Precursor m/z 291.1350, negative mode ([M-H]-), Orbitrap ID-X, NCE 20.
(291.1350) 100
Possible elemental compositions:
C15H20N2O4 (-0.1 ppm), C13H22F2N2OS (+0.6 ppm), C10H21ClN6O2 (+2.8 ppm), C10H20F4N2O3 (+4.4 ppm), C16H21FN2S (+4.5 ppm); 11 CHNOPSFCl formulas within 5 ppm
What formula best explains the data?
C15H20N2O4
